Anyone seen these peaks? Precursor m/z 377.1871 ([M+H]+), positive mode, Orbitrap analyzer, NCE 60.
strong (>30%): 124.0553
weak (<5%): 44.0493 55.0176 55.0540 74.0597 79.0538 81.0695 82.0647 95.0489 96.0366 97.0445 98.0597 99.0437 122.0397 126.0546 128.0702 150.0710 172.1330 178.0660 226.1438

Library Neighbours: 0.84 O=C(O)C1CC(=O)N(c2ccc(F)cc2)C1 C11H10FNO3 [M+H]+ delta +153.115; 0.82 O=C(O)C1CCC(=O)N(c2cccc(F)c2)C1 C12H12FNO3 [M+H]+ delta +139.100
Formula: C20H25FN2O4
Precursor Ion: C20H26FN2O4+
Fragments: 126.0546 C6H8NO2+, 124.0553 C7H7FN+, 97.0445 C6H6F+
Smiles: O=C(C1CC(=O)N(c2ccc(F)cc2)C1)N1CCOCC2(CCOCC2)C1
